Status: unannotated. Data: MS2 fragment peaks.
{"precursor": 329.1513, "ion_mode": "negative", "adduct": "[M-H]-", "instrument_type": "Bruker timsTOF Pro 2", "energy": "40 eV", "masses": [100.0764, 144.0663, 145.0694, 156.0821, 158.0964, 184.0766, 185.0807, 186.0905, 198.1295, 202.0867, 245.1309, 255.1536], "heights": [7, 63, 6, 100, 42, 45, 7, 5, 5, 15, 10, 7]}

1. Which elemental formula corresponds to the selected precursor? C18H21N2O4-
2. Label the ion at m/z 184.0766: C12H10NO-
3. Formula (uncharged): C18H22N2O4
4. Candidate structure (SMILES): CCc1cccc2c(CC(=O)N3CCOC(CC(=O)O)C3)c[nH]c12
